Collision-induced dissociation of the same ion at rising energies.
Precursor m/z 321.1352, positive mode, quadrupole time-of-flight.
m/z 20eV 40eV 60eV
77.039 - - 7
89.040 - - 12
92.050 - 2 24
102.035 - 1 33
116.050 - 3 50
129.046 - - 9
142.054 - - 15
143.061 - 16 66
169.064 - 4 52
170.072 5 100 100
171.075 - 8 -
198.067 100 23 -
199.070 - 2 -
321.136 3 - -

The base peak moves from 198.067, C11H8N3O+, at the lowest energy to 170.072, C10H8N3+, at the highest.
1. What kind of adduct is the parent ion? [M+H]+
2. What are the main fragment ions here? 198.067 C11H8N3O+; 170.072 C10H8N3+; 102.035 C7H4N+; 92.050 C6H6N+; 89.040 C7H5+
3. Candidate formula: C18H16N4O2
4. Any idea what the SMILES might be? COc1ccccc1NC(=O)c1cccc(Nc2cnccn2)c1
